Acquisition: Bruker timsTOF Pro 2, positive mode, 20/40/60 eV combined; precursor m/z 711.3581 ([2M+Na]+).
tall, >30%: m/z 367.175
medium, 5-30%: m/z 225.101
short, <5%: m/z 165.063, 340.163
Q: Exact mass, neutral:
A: 344.1848
Q: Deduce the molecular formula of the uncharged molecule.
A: C18H24N4O3
Q: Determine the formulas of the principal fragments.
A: 165.063 C6H10N2NaO2+
Q: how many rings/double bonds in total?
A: 9
Q: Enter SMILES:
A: Cc1ccc(-c2nc(CCNC(=O)NCC(C)(C)C(N)=O)co2)cc1
